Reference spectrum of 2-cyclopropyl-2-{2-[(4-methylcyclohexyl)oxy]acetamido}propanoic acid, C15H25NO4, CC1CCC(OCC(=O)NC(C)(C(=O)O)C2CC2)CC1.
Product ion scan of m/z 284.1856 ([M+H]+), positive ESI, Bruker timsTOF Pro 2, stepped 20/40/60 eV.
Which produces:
Product m/z: 188.0922 142.0867 113.0602 84.0813 97.1016 76.0398 112.0761 95.0494
rel. int.: 1.00 0.55 0.54 0.32 0.29 0.24 0.14 0.14
ann: [C8H14NO4+] [C7H12NO2+] [C6H9O2+] [C5H10N+] [C7H13+] [C2H6NO2+] [C6H10NO+] [C6H7O+]
CCS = 168.8
